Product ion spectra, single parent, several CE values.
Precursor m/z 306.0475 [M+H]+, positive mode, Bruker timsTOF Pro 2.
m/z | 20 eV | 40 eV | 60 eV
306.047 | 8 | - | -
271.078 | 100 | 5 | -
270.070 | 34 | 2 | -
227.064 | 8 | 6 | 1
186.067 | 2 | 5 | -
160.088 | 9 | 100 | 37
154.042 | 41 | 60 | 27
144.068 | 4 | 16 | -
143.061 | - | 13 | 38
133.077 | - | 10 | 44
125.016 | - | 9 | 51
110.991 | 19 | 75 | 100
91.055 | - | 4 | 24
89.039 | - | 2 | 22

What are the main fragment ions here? 271.078 C14H13N3OS+; 270.070 C14H12N3OS+; 160.088 C9H10N3+; 154.042 C8H9ClN+; 125.016 C7H6Cl+; 91.055 C7H7+; 89.039 C7H5+. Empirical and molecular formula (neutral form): C14H12ClN3OS. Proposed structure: c1ccsc1-c1nc(CNc2cccc(Cl)c2C)no1.
